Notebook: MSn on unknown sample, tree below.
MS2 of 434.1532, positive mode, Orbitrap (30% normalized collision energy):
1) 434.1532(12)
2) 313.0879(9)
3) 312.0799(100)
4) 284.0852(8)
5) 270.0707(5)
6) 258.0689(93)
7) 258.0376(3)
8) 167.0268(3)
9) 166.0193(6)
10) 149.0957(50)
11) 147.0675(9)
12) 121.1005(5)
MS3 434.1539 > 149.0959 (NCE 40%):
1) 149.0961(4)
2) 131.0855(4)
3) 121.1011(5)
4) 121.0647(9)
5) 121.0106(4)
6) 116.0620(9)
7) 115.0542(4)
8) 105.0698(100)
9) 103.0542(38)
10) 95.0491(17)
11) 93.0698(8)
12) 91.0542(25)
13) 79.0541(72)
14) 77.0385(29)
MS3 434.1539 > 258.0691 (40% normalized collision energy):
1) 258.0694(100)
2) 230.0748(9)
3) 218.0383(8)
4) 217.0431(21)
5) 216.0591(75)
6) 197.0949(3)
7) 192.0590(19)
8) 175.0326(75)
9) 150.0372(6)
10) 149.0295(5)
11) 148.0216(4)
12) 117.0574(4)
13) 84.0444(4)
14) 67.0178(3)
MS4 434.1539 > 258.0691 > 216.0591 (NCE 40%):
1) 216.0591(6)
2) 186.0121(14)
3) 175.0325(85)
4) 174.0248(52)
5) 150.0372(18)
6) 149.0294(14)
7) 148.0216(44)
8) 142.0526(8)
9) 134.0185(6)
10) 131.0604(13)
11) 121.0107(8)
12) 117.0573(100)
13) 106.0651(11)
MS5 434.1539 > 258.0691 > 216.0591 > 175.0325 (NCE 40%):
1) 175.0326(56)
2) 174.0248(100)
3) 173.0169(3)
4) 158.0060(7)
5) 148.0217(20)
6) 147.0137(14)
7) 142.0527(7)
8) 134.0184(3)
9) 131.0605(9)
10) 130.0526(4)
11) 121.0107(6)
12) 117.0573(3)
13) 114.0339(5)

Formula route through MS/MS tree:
C24H24N3O3S+ -(C14H11N3O2S)-> C10H13O+
C24H24N3O3S+ -(C11H12O2)-> C13H12N3OS+ -(C2H2O)-> C11H10N3S+ -(C2H3N)-> C9H7N2S+
1. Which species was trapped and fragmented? [M+H]+
2. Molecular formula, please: C24H23N3O3S
3. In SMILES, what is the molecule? c1cc(NC(=O)C(C)Oc2cc(C)ccc2C)ccc1-c1csc2nc(C)cc(=O)n12
